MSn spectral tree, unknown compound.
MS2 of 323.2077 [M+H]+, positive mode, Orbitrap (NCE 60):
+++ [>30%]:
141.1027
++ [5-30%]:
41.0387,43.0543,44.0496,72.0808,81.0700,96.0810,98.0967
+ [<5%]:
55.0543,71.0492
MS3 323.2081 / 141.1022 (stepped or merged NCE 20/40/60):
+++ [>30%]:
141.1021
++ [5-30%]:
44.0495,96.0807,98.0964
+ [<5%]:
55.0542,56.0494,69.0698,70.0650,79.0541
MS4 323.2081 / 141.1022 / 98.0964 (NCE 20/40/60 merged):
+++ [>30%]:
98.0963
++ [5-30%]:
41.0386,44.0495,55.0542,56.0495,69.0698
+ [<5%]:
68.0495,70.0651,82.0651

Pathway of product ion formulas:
C16H27N4O3+, minus C9H14N2O2 gives C7H13N2O+, minus CHNO gives C6H12N+
formula	C16H26N4O3
name	N-(3,5-dimethyl-1,2-oxazol-4-yl)-3-[(2-methylpropanamido)methyl]piperidine-1-carboxamide
smiles	C(C)(C)C(=O)NCC1CCCN(C(=O)Nc2c(C)noc2C)C1
